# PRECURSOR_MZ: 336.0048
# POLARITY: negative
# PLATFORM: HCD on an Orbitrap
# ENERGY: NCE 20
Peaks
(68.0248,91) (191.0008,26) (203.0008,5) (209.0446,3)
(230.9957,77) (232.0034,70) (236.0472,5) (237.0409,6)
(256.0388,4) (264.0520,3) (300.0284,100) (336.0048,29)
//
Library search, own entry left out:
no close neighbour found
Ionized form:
[M-H]-
Formula:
C13H9Cl2N5O2
Propose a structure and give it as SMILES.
Cc1onc(-c2c(Cl)cccc2Cl)c1C(=O)Nn1cnnc1
